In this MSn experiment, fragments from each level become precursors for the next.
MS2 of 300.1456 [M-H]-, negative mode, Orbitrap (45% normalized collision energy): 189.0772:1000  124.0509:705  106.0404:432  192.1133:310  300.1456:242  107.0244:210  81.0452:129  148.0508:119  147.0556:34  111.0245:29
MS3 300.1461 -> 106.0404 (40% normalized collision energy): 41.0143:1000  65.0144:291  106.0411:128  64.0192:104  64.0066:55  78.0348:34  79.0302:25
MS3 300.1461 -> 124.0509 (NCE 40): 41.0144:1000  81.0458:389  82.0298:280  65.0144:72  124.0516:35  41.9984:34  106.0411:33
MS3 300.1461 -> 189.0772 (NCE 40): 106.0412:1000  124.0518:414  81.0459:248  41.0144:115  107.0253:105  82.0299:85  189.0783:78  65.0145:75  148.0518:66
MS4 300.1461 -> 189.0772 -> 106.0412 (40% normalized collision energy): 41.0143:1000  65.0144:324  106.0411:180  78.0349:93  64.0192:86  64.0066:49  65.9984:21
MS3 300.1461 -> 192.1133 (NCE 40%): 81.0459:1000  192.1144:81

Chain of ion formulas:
C15H18N5O2- -(C10H14N2O2)-> C5H4N3-
C15H18N5O2- -(C10H12N2O)-> C5H6N3O-
C15H18N5O2- -(C6H9NO)-> C9H9N4O- -(C4H5NO)-> C5H4N3-
C15H18N5O2- -(C5H4N2O)-> C10H14N3O-
formula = C15H19N5O2
smiles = Cc1c(C(=O)NC2CCCC2)cnn1-c1nc(=O)cc(C)[nH]1
